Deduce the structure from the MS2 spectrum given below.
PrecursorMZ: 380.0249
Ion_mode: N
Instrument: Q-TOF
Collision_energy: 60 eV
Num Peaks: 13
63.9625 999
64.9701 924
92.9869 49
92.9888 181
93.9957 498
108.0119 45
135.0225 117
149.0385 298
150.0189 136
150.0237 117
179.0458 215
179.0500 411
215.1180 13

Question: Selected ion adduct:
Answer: [M-H]-
Question: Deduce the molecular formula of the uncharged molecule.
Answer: C13H17Cl2N3O4S
Question: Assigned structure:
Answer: CN(CC(=O)Nc1c(Cl)cccc1Cl)S(=O)(=O)N1CCOCC1
